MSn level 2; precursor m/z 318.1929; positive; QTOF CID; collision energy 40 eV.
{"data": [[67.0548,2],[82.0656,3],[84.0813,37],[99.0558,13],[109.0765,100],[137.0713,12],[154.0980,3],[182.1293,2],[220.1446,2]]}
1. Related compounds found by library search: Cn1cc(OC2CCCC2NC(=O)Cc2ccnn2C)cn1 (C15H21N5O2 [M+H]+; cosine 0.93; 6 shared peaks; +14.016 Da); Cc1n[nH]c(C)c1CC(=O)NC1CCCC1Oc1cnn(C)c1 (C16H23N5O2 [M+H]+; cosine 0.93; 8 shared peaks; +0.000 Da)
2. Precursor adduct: [M+H]+
3. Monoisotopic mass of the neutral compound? 317.1852
4. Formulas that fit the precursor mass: C8H25ClFN9O (+0.5 ppm), C16H23N5O2 (+1.4 ppm), C13H24FN5O3 (-2.2 ppm), C13H27ClF3N3 (+3.4 ppm), C11H23F4N5O (+5.5 ppm); 15 CHNOPSFCl formulas within 10 ppm
5. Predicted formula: C16H23N5O2
6. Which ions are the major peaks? 109.0765 C6H9N2+, 99.0558 C4H7N2O+, 84.0813 C5H10N+
7. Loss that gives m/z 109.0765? C10H15N3O2
8. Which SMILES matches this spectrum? Cc1c(CC(=O)NC2CCCC2Oc2cnn(C)c2)cnn1C
